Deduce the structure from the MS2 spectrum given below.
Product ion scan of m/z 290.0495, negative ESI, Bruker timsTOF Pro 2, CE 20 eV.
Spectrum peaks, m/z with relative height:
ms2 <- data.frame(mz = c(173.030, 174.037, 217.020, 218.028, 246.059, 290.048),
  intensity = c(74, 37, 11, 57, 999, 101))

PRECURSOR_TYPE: [M-H]-
Molecular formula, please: C14H13NO4S
Deduced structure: CCOC(=O)c1sc(-c2cccc(C(=O)O)c2)nc1C
Name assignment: 3-[5-(ethoxycarbonyl)-4-methyl-1,3-thiazol-2-yl]benzoic acid
